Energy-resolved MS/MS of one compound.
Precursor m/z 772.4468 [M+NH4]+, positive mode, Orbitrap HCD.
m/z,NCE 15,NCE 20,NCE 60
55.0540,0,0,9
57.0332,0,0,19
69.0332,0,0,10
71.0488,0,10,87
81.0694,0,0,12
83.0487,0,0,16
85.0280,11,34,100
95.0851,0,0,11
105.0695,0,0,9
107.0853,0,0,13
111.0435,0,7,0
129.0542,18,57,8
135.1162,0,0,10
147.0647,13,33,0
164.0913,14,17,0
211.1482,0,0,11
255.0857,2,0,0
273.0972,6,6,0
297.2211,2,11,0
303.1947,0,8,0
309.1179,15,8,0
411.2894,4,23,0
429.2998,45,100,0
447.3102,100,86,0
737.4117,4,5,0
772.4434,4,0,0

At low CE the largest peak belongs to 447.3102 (C27H43O5+); by high CE, 85.0280 (C4H5O2+) is largest.
1. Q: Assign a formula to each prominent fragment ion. 447.3102 C27H43O5+, 429.2998 C27H41O4+, 411.2894 C27H39O3+, 309.1179 C12H21O9+, 297.2211 C21H29O+, 211.1482 C16H19+, 147.0647 C6H11O4+, 135.1162 C10H15+
2. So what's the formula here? C39H62O14
3. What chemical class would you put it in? Lipids and lipid-like molecules > Steroids and steroid derivatives
4. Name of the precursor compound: 25(R)-3
5. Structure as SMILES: CC1CCC2(OC1)OC1CC3C4CC(=O)C5CC(OC6OC(CO)C(O)C(O)C6OC6OC(C)C(O)C(O)C6O)CCC5(C)C4CCC3(C)C1(O)C2C
